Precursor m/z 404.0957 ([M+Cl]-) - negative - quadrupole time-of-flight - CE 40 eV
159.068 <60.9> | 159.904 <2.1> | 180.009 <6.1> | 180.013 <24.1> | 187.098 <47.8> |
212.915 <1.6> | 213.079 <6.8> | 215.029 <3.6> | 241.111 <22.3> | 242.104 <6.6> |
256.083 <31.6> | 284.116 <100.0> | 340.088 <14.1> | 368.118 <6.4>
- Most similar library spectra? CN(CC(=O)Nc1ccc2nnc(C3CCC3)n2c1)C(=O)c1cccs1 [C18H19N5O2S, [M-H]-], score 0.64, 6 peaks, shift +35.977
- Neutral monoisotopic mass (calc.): 369.1259
- Formula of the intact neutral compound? C18H19N5O2S
- Assign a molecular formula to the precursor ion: C18H19ClN5O2S-
- Give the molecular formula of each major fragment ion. 284.116 C14H14N5O2-, 187.098 C10H11N4-, 159.068 C8H7N4-
- How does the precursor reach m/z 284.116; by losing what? C4H5ClS
- SMILES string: c1c(NC(=O)C(C)NC(=O)c2cccs2)ccc2nnc(C3CCC3)n12
